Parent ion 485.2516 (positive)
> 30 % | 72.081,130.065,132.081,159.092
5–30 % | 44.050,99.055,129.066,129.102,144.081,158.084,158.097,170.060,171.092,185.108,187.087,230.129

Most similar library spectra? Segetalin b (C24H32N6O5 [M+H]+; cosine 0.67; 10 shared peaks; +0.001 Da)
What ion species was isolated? [M+H]+
Formula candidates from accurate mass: C24H32N6O5 (+1.9 ppm), C22H43ClFN2O2PS (-2.5 ppm), C21H36ClF3N4O3 (+3.1 ppm), C17H35ClF2N10S (+4.1 ppm); 91 CHNOPSFCl formulas within 5 ppm
Molecular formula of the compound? C24H32N6O5
Are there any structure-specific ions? 159.092 = tryptophan immonium; 130.065 = indolylmethyl (quinolinium); 72.081 = valine immonium
Annotation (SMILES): CC1NC(=O)CNC(=O)C(C(C)C)NC(=O)C(C)NC(=O)C(Cc2c[nH]c3ccccc23)NC1=O
Which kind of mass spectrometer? Orbitrap ID-X
CE: 60% (normalized)
